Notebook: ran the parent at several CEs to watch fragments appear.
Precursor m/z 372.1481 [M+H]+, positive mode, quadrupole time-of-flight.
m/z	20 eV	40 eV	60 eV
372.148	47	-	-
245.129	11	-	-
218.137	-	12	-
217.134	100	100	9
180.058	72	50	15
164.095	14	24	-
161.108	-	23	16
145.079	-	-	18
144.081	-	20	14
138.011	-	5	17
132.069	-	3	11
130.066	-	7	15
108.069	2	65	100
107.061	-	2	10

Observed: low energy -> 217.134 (C13H17N2O+) base peak; high energy -> 108.069 (C6H8N2+) base peak.
1. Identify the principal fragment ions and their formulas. 245.129 C14H17N2O2+, 217.134 C13H17N2O+, 180.058 C10H11ClN+, 161.108 C10H13N2+, 144.081 C10H10N+, 138.011 C7H5ClN+, 130.066 C9H8N+, 108.069 C6H8N2+
2. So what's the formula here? C20H22ClN3O2
3. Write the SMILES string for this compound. CCC(=O)Nc1ccc(NC2CCCN(c3ccccc3Cl)C2=O)cc1
4. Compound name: N-(4-{[1-(2-chlorophenyl)-2-oxopiperidin-3-yl]amino}phenyl)propanamide
